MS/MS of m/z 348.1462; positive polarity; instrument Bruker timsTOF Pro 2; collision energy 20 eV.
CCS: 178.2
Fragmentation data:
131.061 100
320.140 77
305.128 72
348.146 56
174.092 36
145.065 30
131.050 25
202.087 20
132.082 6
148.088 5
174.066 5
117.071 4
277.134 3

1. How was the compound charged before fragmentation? [M+H]+
2. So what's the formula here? C19H17N5O2
3. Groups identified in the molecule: imide; benzene ring
4. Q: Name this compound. 3-methyl-3-phenyl-1-[(1-phenyl-1H-1,2,3,4-tetrazol-5-yl)methyl]pyrrolidine-2,5-dione
5. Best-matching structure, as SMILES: c1ccc(C2(C)CC(=O)N(Cc3nnnn3-c3ccccc3)C2=O)cc1
